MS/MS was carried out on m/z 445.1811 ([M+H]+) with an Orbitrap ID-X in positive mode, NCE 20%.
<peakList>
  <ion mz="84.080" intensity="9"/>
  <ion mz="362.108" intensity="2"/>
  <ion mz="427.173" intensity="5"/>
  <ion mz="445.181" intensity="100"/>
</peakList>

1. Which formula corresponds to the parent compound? C25H30Cl2N2O
2. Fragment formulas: 84.080 C5H10N+
3. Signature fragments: 84.080 = tetrahydropyridinium (piperidine type)
4. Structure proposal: c1c(Cl)cc2c(C(O)C3CCCCN3)cc(C34CC5CC(CC(C5)C3)C4)nc2c1Cl
